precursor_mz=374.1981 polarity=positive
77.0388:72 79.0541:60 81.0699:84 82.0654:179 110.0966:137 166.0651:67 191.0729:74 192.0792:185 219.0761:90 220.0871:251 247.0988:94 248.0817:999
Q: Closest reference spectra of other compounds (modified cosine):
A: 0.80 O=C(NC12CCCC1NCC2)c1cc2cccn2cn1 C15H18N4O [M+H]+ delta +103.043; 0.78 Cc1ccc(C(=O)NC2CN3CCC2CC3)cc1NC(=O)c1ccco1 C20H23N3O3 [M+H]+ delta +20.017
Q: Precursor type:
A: [M+H]+
Q: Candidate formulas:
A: C16H28ClF4N3 (+0.1 ppm), C22H23N5O (+1.5 ppm), C21H27NO5 (+5.1 ppm), C19H29F2NO2S (+5.7 ppm), C19H27N5OS (-7.5 ppm); 52 CHNOPSFCl formulas within 10 ppm
Q: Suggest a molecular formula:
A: C22H23N5O
Q: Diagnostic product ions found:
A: 77.0388 = phenyl
Q: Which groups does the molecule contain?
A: amide; tertiary amine; benzene ring; pyridine; piperidine; pyrazole
Q: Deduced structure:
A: O=C(NC1CN2CCC1CC2)c1cn(-c2ccccc2)nc1-c1cccnc1
Q: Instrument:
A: Bruker timsTOF Pro 2
Q: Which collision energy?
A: 60 eV
Q: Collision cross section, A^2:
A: 198.2
